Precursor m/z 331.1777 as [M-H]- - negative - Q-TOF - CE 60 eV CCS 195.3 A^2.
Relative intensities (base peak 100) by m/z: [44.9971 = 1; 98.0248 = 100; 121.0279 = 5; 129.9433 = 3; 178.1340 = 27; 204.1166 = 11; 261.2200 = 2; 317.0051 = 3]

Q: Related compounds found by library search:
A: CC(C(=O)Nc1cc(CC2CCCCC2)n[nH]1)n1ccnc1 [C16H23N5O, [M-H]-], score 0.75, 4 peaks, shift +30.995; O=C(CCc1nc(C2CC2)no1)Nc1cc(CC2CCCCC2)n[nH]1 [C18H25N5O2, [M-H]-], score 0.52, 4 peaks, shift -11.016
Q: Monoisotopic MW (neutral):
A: 332.1848
Q: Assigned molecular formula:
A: C17H24N4O3
Q: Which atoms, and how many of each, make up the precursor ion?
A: C17H23N4O3-
Q: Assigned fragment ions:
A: 178.1340 C10H16N3-, 98.0248 C4H4NO2-
Q: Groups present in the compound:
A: amide; imide; pyrazole
Q: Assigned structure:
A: O=C(CCN1C(=O)CCC1=O)Nc1cc(CC2CCCCC2)n[nH]1
Q: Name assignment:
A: N-[3-(cyclohexylmethyl)-1H-pyrazol-5-yl]-3-(2,5-dioxopyrrolidin-1-yl)propanamide
